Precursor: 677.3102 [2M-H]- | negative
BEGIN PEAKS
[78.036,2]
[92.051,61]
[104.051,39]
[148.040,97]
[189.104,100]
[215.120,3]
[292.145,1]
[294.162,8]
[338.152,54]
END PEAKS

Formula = C19H21N3O3
Smiles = O=C(NC(Cc1ccncc1)C(=O)O)c1cccc(N2CCCC2)c1
Instrument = Bruker timsTOF Pro 2
Collision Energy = 60 eV
Ccs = 248.3
